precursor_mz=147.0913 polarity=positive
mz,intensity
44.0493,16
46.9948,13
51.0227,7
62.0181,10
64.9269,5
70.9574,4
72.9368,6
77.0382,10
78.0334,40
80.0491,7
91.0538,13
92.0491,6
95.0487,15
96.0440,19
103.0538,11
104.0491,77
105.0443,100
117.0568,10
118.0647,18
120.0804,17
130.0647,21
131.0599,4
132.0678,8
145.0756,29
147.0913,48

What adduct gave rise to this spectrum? [M+H]+. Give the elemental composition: C9H10N2. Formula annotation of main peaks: 132.0678 C8H8N2+; 130.0647 C9H8N+; 118.0647 C8H8N+; 117.0568 C8H7N+; 105.0443 C6H5N2+; 104.0491 C7H6N+; 78.0334 C5H4N+; 51.0227 C4H3+. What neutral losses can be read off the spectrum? H3N (ammonia) to 130.0647. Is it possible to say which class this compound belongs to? Pyridines and derivatives. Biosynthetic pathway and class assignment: Alkaloids; Nicotinic acid alkaloids; Pyridine alkaloids. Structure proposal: c1cncc(C2=NCCC2)c1. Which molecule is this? Myosmine. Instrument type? Orbitrap ID-X. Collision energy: NCE 60%.
